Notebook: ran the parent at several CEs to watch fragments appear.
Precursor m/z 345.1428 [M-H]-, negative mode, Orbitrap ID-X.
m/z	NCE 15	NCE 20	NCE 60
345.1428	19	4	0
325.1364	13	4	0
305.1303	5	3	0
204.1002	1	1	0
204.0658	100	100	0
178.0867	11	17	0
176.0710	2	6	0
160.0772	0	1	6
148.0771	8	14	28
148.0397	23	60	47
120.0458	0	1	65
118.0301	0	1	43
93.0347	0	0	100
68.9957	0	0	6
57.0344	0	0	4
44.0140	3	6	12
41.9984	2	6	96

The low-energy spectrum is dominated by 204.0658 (C11H10NO3-), the high-energy spectrum by 93.0347 (C6H5O-).
{"fragments": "325.1364 C16H19F2N2O3-; 204.0658 C11H10NO3-; 178.0867 C10H12NO2-; 148.0771 C9H10NO-; 148.0397 C8H6NO2-; 120.0458 C7H6NO-; 118.0301 C7H4NO-; 93.0347 C6H5O-", "formula": "C16H21F3N2O3", "smiles": "CC(C)C(NC(=O)NC1c2ccccc2OCC1CO)C(F)(F)F"}
